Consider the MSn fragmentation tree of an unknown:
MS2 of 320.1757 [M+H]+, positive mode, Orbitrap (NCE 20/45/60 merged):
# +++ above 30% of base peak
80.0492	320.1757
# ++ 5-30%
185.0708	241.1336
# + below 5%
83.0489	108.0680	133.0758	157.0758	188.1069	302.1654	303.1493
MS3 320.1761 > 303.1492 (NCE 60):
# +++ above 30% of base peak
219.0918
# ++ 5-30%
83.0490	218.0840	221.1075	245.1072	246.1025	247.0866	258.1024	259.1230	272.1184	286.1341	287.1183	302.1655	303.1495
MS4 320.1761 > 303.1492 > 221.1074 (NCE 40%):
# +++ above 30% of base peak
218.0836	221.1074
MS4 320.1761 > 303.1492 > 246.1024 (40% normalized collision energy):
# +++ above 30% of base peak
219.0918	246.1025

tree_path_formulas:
C20H22N3O+ -(H3N)-> C20H19N2O+ -(C5H6O)-> C15H13N2+
formula: C20H21N3O
smiles: CC1(C)CC(=O)C2=C(C1)Nc1ccccc1NC2c1ccccn1
